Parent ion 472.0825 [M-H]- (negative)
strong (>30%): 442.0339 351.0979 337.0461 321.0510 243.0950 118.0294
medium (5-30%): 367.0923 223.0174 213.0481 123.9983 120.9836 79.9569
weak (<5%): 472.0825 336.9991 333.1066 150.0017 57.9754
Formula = C22H23N3O3S3
Class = Benzene and substituted derivatives / Benzenesulfonamides
Smiles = CC(=O)NS(=O)(=O)c1ccc(N=c2ssc3c2-c2cc(C)ccc2N(C)C3(C)C)cc1
Instrument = Orbitrap ID-X
Collision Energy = 45% (normalized)
